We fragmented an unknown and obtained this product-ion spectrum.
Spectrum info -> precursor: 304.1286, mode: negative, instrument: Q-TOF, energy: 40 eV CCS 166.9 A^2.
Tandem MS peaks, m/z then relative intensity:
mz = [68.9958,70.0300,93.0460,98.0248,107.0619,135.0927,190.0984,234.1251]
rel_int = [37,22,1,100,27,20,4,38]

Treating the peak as [M-H]- leaves a neutral of 304.1286 + 1.0073 = 305.1359 Da.
Even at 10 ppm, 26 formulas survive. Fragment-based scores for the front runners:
C9H20N7O3P -2.1 ppm, 85%
C13H18F3N3O2 +2.5 ppm, 100%
C11H15N9O2 +3.3 ppm, 85%
C15H19N3O4 -5.5 ppm, 85%
Assigning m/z 68.9958 as CF3- works for C13H18F3N3O2; the same peak has no subformula in C11H15N9O2.
The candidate C13H18F3N3O2 wins on explained fragment intensity; error +2.5 ppm, RDBE 5.
How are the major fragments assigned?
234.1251 C12H16N3O2-, loss of CHF3
190.0984 C10H12N3O-, loss of C3H5F3O
135.0927 C8H11N2-, loss of C5H6F3NO2
98.0248 C4H4NO2-, loss of C9H13F3N2
70.0300 C3H4NO-, loss of C10H13F3N2O
68.9958 CF3-, loss of C12H17N3O2
Fragment-to-structure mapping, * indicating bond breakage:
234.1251 *C(C)(O)CNC(=O)c1cnc(C)nc1C(C)C
190.0984 *CNC(=O)c1cnc(C)nc1C(C)C
135.0927 *c1cnc(C)nc1C(C)C
98.0248 *C(=O)NCC(*)(C)O
Formula C13H18F3N3O2 - structure Cc1ncc(C(=O)NCC(C)(O)C(F)(F)F)c(C(C)C)n1.
